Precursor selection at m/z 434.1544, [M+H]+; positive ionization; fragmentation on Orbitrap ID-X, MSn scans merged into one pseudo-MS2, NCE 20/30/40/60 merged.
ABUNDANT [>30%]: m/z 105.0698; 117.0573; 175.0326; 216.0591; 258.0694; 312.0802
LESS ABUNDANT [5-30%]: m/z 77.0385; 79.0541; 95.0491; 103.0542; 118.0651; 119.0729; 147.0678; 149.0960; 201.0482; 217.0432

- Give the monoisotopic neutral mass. 433.1460
- Which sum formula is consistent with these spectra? C24H23N3O3S
- Which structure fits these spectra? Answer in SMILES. Cc1ccc(C)c(OC(C)C(=O)Nc2ccc(-c3csc4nc(C)cc(=O)n34)cc2)c1
